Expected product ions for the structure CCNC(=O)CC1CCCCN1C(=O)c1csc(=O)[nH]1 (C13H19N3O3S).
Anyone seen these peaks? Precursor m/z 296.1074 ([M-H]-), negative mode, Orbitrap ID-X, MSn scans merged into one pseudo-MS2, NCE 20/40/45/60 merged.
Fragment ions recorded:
(41.9984,100)  (99.9862,51)  (296.1075,39)  (56.9803,26)  (142.9920,16)  (124.0768,8)  (65.9981,6)  (70.9834,5)
